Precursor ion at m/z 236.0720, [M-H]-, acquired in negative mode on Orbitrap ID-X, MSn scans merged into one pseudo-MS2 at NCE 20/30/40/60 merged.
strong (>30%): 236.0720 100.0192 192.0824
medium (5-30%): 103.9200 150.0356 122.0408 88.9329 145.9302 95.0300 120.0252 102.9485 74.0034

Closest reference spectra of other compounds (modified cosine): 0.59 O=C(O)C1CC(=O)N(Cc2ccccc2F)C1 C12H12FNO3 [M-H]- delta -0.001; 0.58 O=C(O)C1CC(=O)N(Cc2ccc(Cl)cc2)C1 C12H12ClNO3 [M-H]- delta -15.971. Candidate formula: C12H12FNO3. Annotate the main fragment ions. 192.0824 C11H11FNO-, 150.0356 C8H5FNO-, 100.0192 C7H2N-. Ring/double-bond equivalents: 7. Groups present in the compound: carboxylic acid; lactam; benzene ring; aryl fluoride. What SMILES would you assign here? O=C(O)C1CC(=O)N(Cc2cccc(F)c2)C1.
